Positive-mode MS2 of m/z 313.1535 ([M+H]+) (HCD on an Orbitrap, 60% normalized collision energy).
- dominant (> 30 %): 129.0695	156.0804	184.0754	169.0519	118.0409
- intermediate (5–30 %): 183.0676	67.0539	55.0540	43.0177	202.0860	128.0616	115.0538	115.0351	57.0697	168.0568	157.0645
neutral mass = 312.1474
formula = C18H20N2O3
fragments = 184.0754 C12H10NO+, 183.0676 C12H9NO+, 169.0519 C11H7NO+, 156.0804 C11H10N+, 67.0539 C5H7+, 57.0697 C4H9+, 55.0540 C4H7+, 43.0177 C2H3O+
smiles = COc1ccccc1-c1ccc(C(=O)NC2CCOCC2)nc1
